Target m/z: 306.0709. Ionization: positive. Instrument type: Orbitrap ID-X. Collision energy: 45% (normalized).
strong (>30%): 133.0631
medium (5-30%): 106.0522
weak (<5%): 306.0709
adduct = [M+H]+
candidate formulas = C14H12FN3O2S (+0.6 ppm), C8H12ClN7O4 (-1.0 ppm), C17H11N3OS (+4.4 ppm); 27 CHNOPSFCl formulas within 5 ppm
formula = C14H12FN3O2S
fragments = 133.0631 C7H7N3+
smiles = Cc1cc(F)ccc1S(=O)(=O)Nc1ccn2nccc2c1
